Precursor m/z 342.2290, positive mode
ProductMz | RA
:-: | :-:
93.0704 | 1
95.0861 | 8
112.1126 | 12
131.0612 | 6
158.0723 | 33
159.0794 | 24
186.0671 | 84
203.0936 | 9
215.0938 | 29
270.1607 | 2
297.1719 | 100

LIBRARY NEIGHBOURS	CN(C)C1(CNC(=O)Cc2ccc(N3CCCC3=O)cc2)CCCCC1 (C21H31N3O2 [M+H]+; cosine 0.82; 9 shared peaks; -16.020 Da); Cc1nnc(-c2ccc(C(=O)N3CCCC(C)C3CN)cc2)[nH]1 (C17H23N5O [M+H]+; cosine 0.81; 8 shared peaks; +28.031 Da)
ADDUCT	[M+H]+
FORMULA	C19H27N5O
RDBE	9
GROUPS	amide, tertiary amine, benzene ring, piperidine
SMILES	CCC1(N(C)C)CCN(C(=O)Cc2ccc(-n3cnnc3)cc2)CC1
NAME	1-[4-(dimethylamino)-4-ethylpiperidin-1-yl]-2-[4-(4H-1,2,4-triazol-4-yl)phenyl]ethan-1-one
INSTRUMENT	Bruker timsTOF Pro 2
COLLISION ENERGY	40 eV
CCS	186.9
